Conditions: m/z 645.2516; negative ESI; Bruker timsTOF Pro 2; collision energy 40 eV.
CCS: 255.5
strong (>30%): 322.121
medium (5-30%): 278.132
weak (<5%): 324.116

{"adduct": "[2M-H]-", "formula": "C17H22ClNO3", "precursor_ion": "C34H43Cl2N2O6-", "fragments": "322.121 C17H21ClNO3-, 278.132 C16H21ClNO-", "name": "1-[3-(3-chlorophenyl)-2,2-dimethylpropanoyl]piperidine-4-carboxylic acid", "smiles": "CC(C)(Cc1cccc(Cl)c1)C(=O)N1CCC(C(=O)O)CC1"}
